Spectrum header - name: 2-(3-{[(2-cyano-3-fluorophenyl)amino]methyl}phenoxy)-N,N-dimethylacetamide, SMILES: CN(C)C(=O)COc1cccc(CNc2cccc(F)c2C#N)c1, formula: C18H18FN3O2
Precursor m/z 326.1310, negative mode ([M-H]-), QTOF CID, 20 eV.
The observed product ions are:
281.074[100] C16H10FN2O2-
326.131[98] C18H17FN3O2-
135.036[14] C7H4FN2-
253.078[5] C15H10FN2O-
240.068[4]
240.074[3]
120.024[3] C7H3FN-
239.062[2] C14H8FN2O-
